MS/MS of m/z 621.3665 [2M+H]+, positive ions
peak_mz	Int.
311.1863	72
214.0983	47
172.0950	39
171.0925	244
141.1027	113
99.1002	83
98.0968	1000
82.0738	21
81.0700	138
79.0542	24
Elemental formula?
C18H22N4O
Main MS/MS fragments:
311.1863 C18H23N4O+; 171.0925 C11H11N2+; 141.1027 C7H13N2O+; 98.0968 C6H12N+; 81.0700 C6H9+
What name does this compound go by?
N-{1-[3-(1H-pyrazol-1-yl)phenyl]ethyl}-2-azabicyclo[2.2.1]heptane-2-carboxamide
Structure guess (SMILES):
CC(NC(=O)N1CC2CCC1C2)c1cccc(-n2cccn2)c1
MS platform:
Bruker timsTOF Pro 2
Energy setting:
60 eV
Collision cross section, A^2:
240.7
